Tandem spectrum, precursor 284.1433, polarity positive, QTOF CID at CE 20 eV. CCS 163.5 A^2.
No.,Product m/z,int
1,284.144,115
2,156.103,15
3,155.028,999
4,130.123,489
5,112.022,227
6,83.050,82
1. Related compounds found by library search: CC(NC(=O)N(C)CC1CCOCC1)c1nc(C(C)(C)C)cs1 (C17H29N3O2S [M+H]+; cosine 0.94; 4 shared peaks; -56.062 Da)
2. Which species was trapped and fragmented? [M+H]+
3. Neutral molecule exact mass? 283.1354
4. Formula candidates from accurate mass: C13H21N3O2S (+2.0 ppm), C12H26ClNO2S (-4.4 ppm), C10H20ClF2N5 (-5.3 ppm), C10H25N3O2S2 (-9.9 ppm); 20 CHNOPSFCl formulas within 10 ppm
5. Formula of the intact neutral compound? C13H21N3O2S
6. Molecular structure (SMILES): CCN(CC1CCOC1)C(=O)NCc1nc(C)cs1
